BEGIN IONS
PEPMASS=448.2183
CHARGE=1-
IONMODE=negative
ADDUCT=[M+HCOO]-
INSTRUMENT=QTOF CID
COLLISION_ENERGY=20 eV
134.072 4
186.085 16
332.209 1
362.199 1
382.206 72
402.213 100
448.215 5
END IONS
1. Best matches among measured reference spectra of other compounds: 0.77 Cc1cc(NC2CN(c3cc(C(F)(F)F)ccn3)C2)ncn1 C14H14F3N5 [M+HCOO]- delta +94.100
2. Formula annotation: C18H28F3N5O2
3. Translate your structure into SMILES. CC(C)C(=O)N1CCC(NC(=O)NC(c2c(C)nn(C)c2C)C(F)(F)F)CC1
